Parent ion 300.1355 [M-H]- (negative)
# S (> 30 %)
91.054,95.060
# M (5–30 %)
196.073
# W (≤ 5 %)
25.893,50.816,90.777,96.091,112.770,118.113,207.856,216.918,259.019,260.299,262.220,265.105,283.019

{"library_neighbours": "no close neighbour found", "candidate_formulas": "C16H19N3O3 (+0.4 ppm), C14H16FN7 (-7.8 ppm), C9H24N3O6P (+8.3 ppm); 30 CHNOPSFCl formulas within 10 ppm", "formula": "C16H19N3O3", "smiles": "Cc1cc(C(=O)N(CCc2ccccc2)CC(=O)O)nn1C", "name": "2-[1-(1,5-dimethyl-1H-pyrazol-3-yl)-N-(2-phenylethyl)formamido]acetic acid", "instrument": "Bruker timsTOF Pro 2", "collision_energy": "40 eV", "ccs": "188.0"}
